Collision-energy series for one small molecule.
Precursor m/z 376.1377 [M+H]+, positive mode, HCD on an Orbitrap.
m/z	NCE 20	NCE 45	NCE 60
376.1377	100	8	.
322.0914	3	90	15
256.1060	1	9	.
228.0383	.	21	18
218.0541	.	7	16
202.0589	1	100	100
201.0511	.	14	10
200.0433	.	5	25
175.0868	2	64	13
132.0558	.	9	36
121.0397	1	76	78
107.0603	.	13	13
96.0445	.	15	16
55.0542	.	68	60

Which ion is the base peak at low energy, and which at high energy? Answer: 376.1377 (C18H17F3N5O+) and 202.0589 (C8H7F3N3+), respectively.
1. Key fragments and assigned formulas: 322.0914 C14H11F3N5O+, 228.0383 C9H5F3N3O+, 202.0589 C8H7F3N3+, 200.0433 C8H5F3N3+, 175.0868 C10H11N2O+, 132.0558 C7H6N3+, 121.0397 C6H5N2O+, 107.0603 C6H7N2+
2. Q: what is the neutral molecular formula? C18H16F3N5O
3. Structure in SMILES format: Cn1c(C(F)(F)F)nc2cncc(C(=O)N(CC3CC3)c3cccnc3)c21
